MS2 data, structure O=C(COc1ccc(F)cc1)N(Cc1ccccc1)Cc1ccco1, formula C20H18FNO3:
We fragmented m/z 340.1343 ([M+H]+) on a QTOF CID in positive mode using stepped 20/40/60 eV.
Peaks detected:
| # | peak_mz | I(rel) |
| :-: | :-: | :-: |
| 1 | 340.135 | 6 |
| 2 | 272.108 | 9 |
| 3 | 244.114 | 7 |
| 4 | 120.081 | 3 |
| 5 | 95.030 | 2 |
| 6 | 91.055 | 29 |
| 7 | 81.034 | 100 |
CCS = 180.7
